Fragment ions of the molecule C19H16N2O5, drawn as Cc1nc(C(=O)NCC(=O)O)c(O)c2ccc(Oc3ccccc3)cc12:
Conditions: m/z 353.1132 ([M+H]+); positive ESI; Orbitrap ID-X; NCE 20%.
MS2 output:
- intense (above 30% of base peak): 252.1017 [C16H14NO2+] 296.0916 353.1125 [C19H17N2O5+]
- moderate (5-30%): 268.0970 278.0815 [C17H12NO3+] 307.1078 [C18H15N2O3+]
- faint (below 5%): 250.0858 [C16H12NO2+]
